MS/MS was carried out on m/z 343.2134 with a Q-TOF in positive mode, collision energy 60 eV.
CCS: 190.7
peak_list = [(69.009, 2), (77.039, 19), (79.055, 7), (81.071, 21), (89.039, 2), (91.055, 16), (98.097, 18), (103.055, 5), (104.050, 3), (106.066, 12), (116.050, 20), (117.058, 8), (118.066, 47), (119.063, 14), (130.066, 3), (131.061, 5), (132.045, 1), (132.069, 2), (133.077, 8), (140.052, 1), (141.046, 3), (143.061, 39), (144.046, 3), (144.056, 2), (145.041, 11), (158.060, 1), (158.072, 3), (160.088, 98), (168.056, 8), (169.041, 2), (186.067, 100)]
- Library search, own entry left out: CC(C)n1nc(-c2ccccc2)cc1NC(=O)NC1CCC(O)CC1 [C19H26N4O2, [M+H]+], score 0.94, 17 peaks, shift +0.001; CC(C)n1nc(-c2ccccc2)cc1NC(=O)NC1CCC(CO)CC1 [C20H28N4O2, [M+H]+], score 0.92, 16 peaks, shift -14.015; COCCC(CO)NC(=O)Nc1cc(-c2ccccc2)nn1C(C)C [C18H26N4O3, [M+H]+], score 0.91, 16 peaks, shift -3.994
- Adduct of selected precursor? [M+H]+
- Which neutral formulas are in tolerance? C11H28ClFN8O (+0.8 ppm), C19H26N4O2 (+1.6 ppm), C9H27FN10OS (-3.7 ppm), C19H31FO2S (+9.5 ppm); 33 CHNOPSFCl formulas within 10 ppm
- Provide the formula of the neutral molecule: C19H26N4O2
- Annotated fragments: 186.067 C10H8N3O+, 160.088 C9H10N3+, 143.061 C9H7N2+, 119.063 C7H7N2+, 106.066 C7H8N+, 98.097 C6H12N+, 81.071 C6H9+, 77.039 C6H5+
- Do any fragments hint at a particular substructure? 77.039 = phenyl
- Structure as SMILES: CC(C)n1nc(-c2ccccc2)cc1NC(=O)NC1CCCCC1O
